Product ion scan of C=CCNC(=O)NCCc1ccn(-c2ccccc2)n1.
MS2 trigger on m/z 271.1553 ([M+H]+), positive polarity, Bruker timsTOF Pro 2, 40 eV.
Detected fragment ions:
77.040 | 3 / 91.055 | 6 / 104.050 | 4 / 117.071 | 3 / 118.066 | 7 / 127.055 | 3 / 130.066 | 7 / 143.071 | 4 / 144.081 | 11 / 156.069 | 4 / 171.092 | 100 / 214.098 | 3
